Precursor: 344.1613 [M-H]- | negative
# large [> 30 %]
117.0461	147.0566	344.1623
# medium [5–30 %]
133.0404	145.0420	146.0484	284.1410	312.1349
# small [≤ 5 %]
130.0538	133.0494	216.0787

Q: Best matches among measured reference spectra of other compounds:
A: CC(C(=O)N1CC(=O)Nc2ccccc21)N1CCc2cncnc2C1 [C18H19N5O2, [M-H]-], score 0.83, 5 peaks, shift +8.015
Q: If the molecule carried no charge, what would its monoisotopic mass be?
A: 345.1689
Q: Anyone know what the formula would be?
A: C18H23N3O4
Q: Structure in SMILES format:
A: COC(=O)CN(CC(=O)N1CC(=O)Nc2ccccc21)C1CCCC1
Q: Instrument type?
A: Bruker timsTOF Pro 2
Q: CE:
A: stepped 20/40/60 eV
Q: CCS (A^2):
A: 180.4
